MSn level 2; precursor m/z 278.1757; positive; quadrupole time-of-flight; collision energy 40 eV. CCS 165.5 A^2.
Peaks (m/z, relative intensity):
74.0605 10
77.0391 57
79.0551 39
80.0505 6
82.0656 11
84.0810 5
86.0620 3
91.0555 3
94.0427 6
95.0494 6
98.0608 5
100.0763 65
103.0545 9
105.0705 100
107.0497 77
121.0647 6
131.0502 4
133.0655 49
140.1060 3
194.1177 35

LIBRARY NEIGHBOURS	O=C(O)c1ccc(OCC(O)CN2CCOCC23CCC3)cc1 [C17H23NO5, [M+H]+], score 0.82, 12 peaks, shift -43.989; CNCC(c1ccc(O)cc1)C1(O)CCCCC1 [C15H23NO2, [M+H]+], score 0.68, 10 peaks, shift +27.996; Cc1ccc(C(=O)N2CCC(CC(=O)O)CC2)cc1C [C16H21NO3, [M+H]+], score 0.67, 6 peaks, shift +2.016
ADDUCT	[M+H]+
NEUTRAL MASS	277.1678
FORMULA	C16H23NO3
PRECURSOR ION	C16H24NO3+
FRAGMENTS	133.0655 C9H9O+; 107.0497 C7H7O+; 105.0705 C8H9+; 100.0763 C5H10NO+; 77.0391 C6H5+
SMILES	C1COCC(C2CC2)N1CC(O)COc1ccccc1
